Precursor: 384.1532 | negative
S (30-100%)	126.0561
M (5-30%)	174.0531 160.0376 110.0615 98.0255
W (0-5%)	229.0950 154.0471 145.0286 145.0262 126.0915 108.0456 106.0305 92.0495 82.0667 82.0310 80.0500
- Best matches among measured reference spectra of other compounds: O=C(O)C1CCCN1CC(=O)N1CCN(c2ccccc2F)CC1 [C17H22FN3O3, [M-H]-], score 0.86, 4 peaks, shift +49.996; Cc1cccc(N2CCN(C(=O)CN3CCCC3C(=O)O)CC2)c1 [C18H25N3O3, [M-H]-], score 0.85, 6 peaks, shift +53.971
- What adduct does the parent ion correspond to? [M-H]-
- Formula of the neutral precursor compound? C18H22F3N3O3
- Which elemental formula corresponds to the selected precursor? C18H21F3N3O3-
- Key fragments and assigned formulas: 174.0531 C8H7F3N-, 160.0376 C7H5F3N-, 126.0561 C6H8NO2-, 110.0615 C6H8NO-, 80.0500 C5H6N-
- Sum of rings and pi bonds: 8
- Deduced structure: O=C(O)C1CCCN1CC(=O)N1CCN(c2cccc(C(F)(F)F)c2)CC1
- Instrument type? Bruker timsTOF Pro 2
- CE: 60 eV
- CCS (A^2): 192.7
